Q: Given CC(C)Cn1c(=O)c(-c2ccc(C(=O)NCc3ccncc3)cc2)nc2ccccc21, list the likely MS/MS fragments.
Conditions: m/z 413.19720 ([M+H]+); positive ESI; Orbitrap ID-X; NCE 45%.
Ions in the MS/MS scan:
57.06979:97[C4H9+] 92.04931:48[C6H6N+] 107.06026:26[C6H7N2+] 221.07106:24[C14H9N2O+] 223.08650:204[C14H11N2O+] 249.06566:378[C15H9N2O2+] 279.14874:31[C18H19N2O+] 305.12836:259[C19H17N2O2+] 357.13394:999[C21H17N4O2+] 413.19647:413[C25H25N4O2+]
